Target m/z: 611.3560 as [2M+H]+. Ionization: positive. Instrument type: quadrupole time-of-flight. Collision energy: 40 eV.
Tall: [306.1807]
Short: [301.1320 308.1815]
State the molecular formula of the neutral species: C16H23N3O3. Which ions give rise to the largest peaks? 306.1807 C16H24N3O3+.
